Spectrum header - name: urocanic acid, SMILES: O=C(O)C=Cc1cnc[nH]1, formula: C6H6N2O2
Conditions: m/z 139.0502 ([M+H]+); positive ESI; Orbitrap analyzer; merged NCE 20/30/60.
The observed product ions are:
66.0337 23
93.0446 48 C5H5N2+
121.0396 100 C6H5N2O+
139.0503 4 C6H7N2O2+
